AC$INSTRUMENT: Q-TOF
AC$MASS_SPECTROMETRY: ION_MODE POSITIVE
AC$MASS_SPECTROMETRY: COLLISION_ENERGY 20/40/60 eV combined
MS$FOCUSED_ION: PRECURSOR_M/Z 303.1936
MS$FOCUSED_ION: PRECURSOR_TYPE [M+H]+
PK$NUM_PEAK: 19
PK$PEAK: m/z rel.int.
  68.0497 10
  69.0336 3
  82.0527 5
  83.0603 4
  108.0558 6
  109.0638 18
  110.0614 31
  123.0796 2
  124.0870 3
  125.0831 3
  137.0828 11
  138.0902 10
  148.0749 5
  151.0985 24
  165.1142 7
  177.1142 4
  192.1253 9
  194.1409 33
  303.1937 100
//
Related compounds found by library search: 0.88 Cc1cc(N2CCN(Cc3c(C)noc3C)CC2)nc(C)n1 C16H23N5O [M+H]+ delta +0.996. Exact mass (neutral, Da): 302.1855. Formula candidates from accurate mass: C7H24ClFN10 (+1.7 ppm), C15H22N6O (+2.7 ppm), C20H24F2 (+5.7 ppm), C19H26O3 (-6.2 ppm), C16H27FO4 (-10.0 ppm); 17 CHNOPSFCl formulas within 10 ppm. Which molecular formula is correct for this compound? C15H22N6O. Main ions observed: 194.1409 C9H16N5+; 151.0985 C7H11N4+; 110.0614 C6H8NO+. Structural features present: tertiary amine, piperazine, pyrimidine. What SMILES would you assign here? Cc1cc(N2CCN(Cc3c(C)noc3C)CC2)nc(N)n1.
